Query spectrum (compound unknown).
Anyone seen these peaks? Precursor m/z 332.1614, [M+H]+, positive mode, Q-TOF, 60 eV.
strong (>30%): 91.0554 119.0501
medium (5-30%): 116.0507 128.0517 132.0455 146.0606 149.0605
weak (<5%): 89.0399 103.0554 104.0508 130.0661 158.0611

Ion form [M+H]+; neutral M computed as 332.1614 - 1.0073 = 331.1541.
formula_candidates=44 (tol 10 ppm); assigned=C17H21N3O4; error=+2.8 ppm; rdbe=9
Fragment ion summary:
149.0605 C9H9O2+, loss of C8H13N3O2
146.0606 C9H8NO+, loss of C8H14N2O3
132.0455 C8H6NO+, loss of C9H16N2O3
128.0517 C9H6N+, loss of C8H16N2O4
119.0501 C8H7O+, loss of C9H15N3O3
116.0507 C8H6N+, loss of C9H16N2O4
104.0508 C7H6N+, loss of C10H16N2O4
91.0554 C7H7+, loss of C10H15N3O4; benzyl/tropylium
89.0399 C7H5+, loss of C10H17N3O4
Fragmentation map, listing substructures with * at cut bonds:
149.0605 *C(=O)c1ccccc1COC
119.0501 *c1ccccc1COC
91.0554 *Cc1ccccc1*
89.0399 *Cc1ccccc1*
Record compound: (2R,6R)-4-[2-(methoxymethyl)benzoyl]-2-methyl-6-(5-methyl-1,3,4-oxadiazol-2-yl)morpholine [C17H21N3O4] COCc1ccccc1C(=O)N1CC(C)OC(c2nnc(C)o2)C1
